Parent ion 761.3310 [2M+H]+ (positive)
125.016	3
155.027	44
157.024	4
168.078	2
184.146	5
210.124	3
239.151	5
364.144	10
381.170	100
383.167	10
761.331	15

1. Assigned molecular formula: C18H25ClN4O3
2. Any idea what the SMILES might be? COc1ccc(Cl)cc1CNC(=O)N1CCC2C(C1)NC(=O)N2C(C)C
3. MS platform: Bruker timsTOF Pro 2
4. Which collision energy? 20/40/60 eV combined
5. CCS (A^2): 250.8
